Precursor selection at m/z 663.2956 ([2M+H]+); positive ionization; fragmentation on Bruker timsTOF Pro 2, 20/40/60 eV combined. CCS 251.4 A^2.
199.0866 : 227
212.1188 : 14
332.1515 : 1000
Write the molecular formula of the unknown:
C19H17N5O
Sum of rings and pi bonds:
14
Connectivity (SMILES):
Cc1cc(C)n(-c2ccc(C(=O)N(C)c3ncccc3C#N)cc2)n1
Q: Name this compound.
N-(3-cyanopyridin-2-yl)-4-(3,5-dimethyl-1H-pyrazol-1-yl)-N-methylbenzamide
